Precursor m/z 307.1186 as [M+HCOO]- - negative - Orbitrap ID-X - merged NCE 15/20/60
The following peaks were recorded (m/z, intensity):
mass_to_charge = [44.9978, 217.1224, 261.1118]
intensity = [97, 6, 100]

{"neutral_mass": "262.1205", "precursor_ion": "C16H19O6-", "formula": "C15H18O4", "groups": "lactone, ketone, alcohol", "smiles": "C1(=C)C(=O)OC2CC3(C)C(O)C(=O)C=C(C)C3CC12", "name": "8-hydroxy-5,8a-dimethyl-3-methylidene-3a,4,4a,8,9,9a-hexahydrobenzo[f][1]benzofuran-2,7-dione", "reported_from": "Helianthus grosseserratus"}
